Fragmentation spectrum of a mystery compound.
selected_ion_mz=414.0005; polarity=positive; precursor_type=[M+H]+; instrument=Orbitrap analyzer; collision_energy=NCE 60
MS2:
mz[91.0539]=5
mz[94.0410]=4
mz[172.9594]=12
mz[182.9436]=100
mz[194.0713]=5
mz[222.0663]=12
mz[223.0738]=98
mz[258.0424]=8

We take [M+H]+, so the intact neutral weighs 414.0005 - 1.0073 = 412.9932 Da.
The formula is C19H13BrClN3O (+0.4 ppm, RDBE 14).
Main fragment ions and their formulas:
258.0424 C13H9ClN3O+, loss of C6H5Br
223.0738 C13H9N3O+, loss of C6H5BrCl
222.0663 C13H8N3O+, loss of C6H6BrCl
194.0713 C12H8N3+, loss of C7H6BrClO
182.9436 C7H4BrO+, loss of C12H10ClN3
Fragments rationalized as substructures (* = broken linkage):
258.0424 *C(=O)c1c(N)c(C#N)c(C)n1-c1ccc(Cl)cc1
194.0713 *c1ccc(-n2c(*)c(N)c(C#N)c2C)cc1
182.9436 *C(=O)c1ccc(Br)cc1
Formula C19H13BrClN3O - structure Cc1c(C#N)c(N)c(C(=O)c2ccc(Br)cc2)n1-c1ccc(Cl)cc1.
